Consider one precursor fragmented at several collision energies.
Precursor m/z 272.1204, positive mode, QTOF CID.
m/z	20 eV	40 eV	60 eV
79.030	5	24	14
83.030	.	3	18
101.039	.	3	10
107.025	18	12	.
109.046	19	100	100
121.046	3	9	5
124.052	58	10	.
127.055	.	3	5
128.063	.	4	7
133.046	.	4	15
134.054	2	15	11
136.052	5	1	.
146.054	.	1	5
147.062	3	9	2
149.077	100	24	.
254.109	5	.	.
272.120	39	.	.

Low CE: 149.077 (C10H10F+) most intense. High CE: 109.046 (C7H6F+) most intense.
- Which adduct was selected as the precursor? [M+H]+
- State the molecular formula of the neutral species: C15H14FN3O
- In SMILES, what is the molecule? O=C(NCC1(c2ccc(F)cc2)CC1)c1cnccn1
